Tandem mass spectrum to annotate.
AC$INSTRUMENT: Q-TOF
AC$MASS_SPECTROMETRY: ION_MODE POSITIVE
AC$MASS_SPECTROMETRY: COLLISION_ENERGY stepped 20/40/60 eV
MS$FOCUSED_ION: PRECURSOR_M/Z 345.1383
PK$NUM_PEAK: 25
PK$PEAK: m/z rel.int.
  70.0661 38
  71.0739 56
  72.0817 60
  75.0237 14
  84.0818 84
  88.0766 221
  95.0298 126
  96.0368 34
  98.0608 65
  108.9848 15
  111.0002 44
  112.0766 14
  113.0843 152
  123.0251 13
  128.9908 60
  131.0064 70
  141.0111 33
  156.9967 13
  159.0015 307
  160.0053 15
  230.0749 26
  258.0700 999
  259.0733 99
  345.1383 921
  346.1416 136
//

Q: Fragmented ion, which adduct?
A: [M+H]+
Q: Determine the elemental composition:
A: C16H22ClFN2O3
Q: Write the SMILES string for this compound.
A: CC(C)(CNC(=O)COc1c(F)cccc1Cl)N1CCOCC1
Q: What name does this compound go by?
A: 2-(2-chloro-6-fluorophenoxy)-N-[2-methyl-2-(morpholin-4-yl)propyl]acetamide
